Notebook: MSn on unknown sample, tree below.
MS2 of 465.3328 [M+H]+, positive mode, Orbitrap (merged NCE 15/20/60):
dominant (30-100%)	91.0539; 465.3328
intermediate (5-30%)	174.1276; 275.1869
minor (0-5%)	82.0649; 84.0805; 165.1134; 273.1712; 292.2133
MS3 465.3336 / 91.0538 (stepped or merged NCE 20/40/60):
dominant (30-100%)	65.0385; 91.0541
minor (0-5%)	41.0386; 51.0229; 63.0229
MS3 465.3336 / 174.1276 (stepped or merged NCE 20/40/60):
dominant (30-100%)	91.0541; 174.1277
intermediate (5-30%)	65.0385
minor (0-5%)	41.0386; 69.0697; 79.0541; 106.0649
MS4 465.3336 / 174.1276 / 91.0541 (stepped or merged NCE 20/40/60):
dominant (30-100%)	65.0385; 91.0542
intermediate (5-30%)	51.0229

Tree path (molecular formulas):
C27H41N6O+, minus C20H34N6O gives C7H7+
C27H41N6O+, minus C15H25N5O gives C12H16N+, minus C5H9N gives C7H7+
Question: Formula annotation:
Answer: C27H40N6O
Question: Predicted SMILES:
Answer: CCCNc1cc(N2CCC(CCC(=O)NC3CCN(Cc4ccccc4)CC3)CC2)ncn1
